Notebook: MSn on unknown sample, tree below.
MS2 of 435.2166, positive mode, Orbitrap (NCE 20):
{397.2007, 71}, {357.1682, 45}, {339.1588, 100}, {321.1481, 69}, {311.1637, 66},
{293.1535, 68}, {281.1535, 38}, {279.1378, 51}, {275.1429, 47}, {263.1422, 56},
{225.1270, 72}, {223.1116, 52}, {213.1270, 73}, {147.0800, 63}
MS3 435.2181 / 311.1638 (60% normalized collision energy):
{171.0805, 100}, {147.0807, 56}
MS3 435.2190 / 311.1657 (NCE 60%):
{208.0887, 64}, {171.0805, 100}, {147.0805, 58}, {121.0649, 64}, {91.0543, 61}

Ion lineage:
C24H32FO6+, minus C4H9FO3 gives C20H23O3+
C24H32FO6+, minus C7H8O2 gives C17H24FO4+
1. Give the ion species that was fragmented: [M+H]+
2. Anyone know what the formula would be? C24H31FO6
3. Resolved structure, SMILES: CC1(C)OC2CC3C4CCC5=CC(=O)C=CC5(C)C4(F)C(O)CC3(C)C2(C(=O)CO)O1
4. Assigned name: Triamcinolone acetonide
